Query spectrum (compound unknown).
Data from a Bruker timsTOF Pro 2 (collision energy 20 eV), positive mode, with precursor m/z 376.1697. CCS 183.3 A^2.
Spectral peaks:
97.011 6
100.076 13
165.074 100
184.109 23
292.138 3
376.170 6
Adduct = [M+H]+
Formula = C19H25N3O3S
Smiles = COC1CC(c2nnc(C)o2)N(C(=O)C2(c3cccs3)CCCCC2)C1
